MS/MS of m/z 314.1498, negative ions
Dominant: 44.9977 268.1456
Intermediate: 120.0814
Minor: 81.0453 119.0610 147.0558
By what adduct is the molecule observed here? [M+HCOO]-
Which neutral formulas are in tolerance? C8H23N5O3S (-2.1 ppm), C10H24ClN3O3 (+3.6 ppm), C9H24N3O4P (+4.3 ppm), C16H19N3O (-4.5 ppm); 6 CHNOPSFCl formulas within 5 ppm
MolecularFormula: C16H19N3O
Fragmentation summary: 268.1456 C16H18N3O-, 120.0814 C8H10N-, 119.0610 C7H7N2-
What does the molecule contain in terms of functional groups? amide; benzene ring; imidazole
Identity: rac-(1R,2R)-N-(3,4-dimethylphenyl)-2-(1-methyl-1H-imidazol-5-yl)cyclopropane-1-carboxamide
SMILES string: Cc1ccc(NC(=O)C2CC2c2cncn2C)cc1C
Instrument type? Orbitrap ID-X
CE: stepped or merged NCE 15/20/60
